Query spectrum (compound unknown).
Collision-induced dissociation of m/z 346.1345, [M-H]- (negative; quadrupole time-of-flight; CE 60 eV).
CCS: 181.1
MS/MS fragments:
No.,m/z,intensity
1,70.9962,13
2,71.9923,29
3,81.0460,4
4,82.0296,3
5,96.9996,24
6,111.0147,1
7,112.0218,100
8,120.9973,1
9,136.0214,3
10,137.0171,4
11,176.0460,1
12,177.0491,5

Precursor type [M-H]-; M(neutral) = 346.1345 + 1.0073 = 347.1418 Da.
63 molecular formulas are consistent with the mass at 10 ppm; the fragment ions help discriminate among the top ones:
C16H21N5O2S +0.5 ppm, 100%
C13H22FN5O3S -2.8 ppm, 100%
C11H22ClN9S +3.0 ppm, 100%
C14H26N3O3PS -4.2 ppm, 100%
Coverage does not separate C16H21N5O2S from C11H22ClN9S; the formula is C16H21N5O2S (+0.5 ppm, RDBE 9).
With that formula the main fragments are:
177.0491 C9H9N2S-, loss of C7H11N3O2
137.0171 C6H5N2S-, loss of C10H15N3O2
112.0218 C5H6NS-, loss of C11H14N4O2
96.9996 C4H3NS-, loss of C12H17N4O2
81.0460 C4H5N2-, loss of C12H15N3O2S
Bond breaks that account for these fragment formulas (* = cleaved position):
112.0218 *c1c(C)nsc1C
81.0460 *c1ccnn1C
The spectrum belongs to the C16H21N5O2S compound N1(C)C(=O)CCC(NC(=O)c2c(C)nsc2C)C1c1ccnn1C.
